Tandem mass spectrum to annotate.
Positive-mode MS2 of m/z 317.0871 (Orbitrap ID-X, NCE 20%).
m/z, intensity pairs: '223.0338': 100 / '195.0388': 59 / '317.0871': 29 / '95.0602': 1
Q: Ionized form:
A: [M+H]+
Q: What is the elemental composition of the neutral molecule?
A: C15H13FN4OS
Q: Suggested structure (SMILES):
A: CN(CC(=O)Nc1cccnc1)c1nc2c(F)cccc2s1
